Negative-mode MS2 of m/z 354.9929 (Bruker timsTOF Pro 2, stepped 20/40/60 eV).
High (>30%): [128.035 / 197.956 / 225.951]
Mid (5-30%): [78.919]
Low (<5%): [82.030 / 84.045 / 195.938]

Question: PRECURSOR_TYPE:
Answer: [M-H]-
Question: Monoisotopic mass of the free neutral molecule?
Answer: 356.0008
Question: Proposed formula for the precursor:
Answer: C13H12BrN2O5-
Question: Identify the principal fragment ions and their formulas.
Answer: 225.951 C8H5BrNO2-, 197.956 C7H5BrNO-, 128.035 C5H6NO3-
Question: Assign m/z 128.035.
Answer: C5H6NO3-
Question: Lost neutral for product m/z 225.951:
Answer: C5H7NO3
Question: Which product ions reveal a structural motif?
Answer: 78.919 = bromide
Question: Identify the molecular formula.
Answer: C13H13BrN2O5
Question: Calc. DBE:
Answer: 8
Question: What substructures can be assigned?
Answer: carboxylic acid; amide; lactam; benzene ring; aryl bromide
Question: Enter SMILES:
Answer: C1Oc2cc(Br)ccc2N(CCC(=O)NCC(=O)O)C1=O
